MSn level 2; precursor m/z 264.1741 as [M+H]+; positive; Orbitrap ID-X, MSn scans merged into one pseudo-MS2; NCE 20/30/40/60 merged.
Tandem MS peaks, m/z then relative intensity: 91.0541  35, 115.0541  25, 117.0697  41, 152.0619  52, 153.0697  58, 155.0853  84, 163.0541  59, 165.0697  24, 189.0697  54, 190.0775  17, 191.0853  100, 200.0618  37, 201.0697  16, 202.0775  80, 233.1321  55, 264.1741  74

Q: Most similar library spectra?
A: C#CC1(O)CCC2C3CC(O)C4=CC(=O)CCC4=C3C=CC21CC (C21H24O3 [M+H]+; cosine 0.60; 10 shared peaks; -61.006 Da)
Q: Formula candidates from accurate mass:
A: C11H25N3O2S (+0.3 ppm), C9H19F2N7 (-0.7 ppm), C19H21N (-2.2 ppm)
Q: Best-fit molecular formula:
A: C19H21N
Q: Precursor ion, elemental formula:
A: C19H22N+
Q: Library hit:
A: protriptyline
Q: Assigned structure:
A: CNCCCC1c2ccccc2C=Cc2ccccc21
